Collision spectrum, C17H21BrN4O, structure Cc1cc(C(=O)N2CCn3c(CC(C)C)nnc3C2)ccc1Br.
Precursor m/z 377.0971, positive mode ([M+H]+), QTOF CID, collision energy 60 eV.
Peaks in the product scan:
```text
89.0387 = 12% "C7H5+";
90.0466 = 24% "C7H6+";
168.9650 = 100% "C7H6Br+";
196.9601 = 59% "C8H6BrO+"
```
Collision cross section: 187.8
